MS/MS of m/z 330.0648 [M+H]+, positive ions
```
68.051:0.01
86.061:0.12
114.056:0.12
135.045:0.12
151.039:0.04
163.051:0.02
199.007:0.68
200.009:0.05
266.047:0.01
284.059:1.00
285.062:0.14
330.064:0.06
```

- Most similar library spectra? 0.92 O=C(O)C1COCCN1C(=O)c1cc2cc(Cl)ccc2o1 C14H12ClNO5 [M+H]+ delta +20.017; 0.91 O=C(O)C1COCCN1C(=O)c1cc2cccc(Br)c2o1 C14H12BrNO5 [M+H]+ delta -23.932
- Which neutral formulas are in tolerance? C13H15NO7S (+1.8 ppm), C17H7N5O3 (+8.0 ppm), C6H15F4N5O2S2 (-8.5 ppm), C14H11ClF3N3O (+9.9 ppm); 85 CHNOPSFCl formulas within 10 ppm
- Suggest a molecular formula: C13H15NO7S
- Fragment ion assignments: 284.059 C12H14NO5S+, 199.007 C8H7O4S+, 135.045 C8H7O2+, 114.056 C5H8NO2+, 86.061 C4H8NO+
- Which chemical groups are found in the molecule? carboxylic acid, alcohol, sulfonamide, benzene ring, pyrrolidine
- Proposed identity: 1-(2,3-dihydro-1,4-benzodioxine-6-sulfonyl)-4-hydroxypyrrolidine-2-carboxylic acid
- SMILES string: O=C(O)C1CC(O)CN1S(=O)(=O)c1ccc2c(c1)OCCO2
- MS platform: Bruker timsTOF Pro 2
- Collision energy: 20 eV
- Collision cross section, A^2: 167.1
